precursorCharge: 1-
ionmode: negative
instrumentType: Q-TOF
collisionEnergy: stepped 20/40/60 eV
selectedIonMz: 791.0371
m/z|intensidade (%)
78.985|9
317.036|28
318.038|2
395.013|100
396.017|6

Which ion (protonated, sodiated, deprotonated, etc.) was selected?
[2M-H]-
Monoisotopic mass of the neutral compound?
396.0217
Formula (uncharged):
C13H17ClN2O6S2
Inferred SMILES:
CS(=O)(=O)N(CC(=O)O)CC1CN(C(=O)c2sccc2Cl)CCO1
